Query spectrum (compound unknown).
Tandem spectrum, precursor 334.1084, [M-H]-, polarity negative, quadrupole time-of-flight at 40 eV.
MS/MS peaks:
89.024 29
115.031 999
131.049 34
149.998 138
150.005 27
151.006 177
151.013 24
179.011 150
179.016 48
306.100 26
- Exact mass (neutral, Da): 335.1149
- Interpret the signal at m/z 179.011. C7H4ClN4-
- what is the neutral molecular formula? C15H18ClN5O2
- In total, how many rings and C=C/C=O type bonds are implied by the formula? 9
- What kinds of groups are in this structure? amide, benzene ring, aryl chloride
- Name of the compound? 2-chloro-N-[(5,5-dimethyloxolan-2-yl)methyl]-4-(1H-1,2,3,4-tetrazol-1-yl)benzamide
- Give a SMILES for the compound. CC1(C)CCC(CNC(=O)c2ccc(-n3cnnn3)cc2Cl)O1
